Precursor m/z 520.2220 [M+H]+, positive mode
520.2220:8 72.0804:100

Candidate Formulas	C27H30ClN7O2 (-0.4 ppm), C18H36Cl2FN7O5 (+1.6 ppm), C30H31F2N3OS (-1.7 ppm); 150 CHNOPSFCl formulas within 5 ppm
Formula	C27H30ClN7O2
Rdbe	16
Smiles	C=CC(=O)Nc1cc(Nc2ncc(Cl)c(-c3c[nH]c4ccccc34)n2)c(OC)cc1N(C)CCN(C)C
Name	Mutant EGFR inhibitor
Instrument	Orbitrap ID-X
Collision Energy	NCE 20%
